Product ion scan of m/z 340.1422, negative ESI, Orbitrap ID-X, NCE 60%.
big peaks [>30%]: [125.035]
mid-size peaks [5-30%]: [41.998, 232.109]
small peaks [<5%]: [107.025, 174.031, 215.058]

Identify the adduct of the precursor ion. [M-H]-
What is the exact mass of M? 341.1488
What's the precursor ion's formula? C17H18N5O3-
Major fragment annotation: 232.109 C12H14N3O2-, 107.025 C5H3N2O-, 41.998 CNO-
Can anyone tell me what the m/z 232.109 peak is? C12H14N3O2-
Neutral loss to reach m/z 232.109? C5H4N2O
What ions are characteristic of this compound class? 41.998 = cyanate
Top-ranked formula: C17H19N5O3
double_bond_equivalents: 11
Structural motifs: amide, furan, pyrazole, pyrimidine
Any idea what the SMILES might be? Cc1cc(=O)nc(-n2nc(-c3ccco3)cc2NC(=O)C(C)(C)C)[nH]1
